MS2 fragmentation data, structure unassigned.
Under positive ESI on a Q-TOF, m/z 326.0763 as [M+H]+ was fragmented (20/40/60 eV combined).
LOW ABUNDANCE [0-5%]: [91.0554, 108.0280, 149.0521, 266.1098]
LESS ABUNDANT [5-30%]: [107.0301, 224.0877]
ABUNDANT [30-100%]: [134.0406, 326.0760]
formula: C17H12FN3OS
smiles: c1cccc(Cc2nnc(SCc3cc(C#N)ccc3F)o2)c1
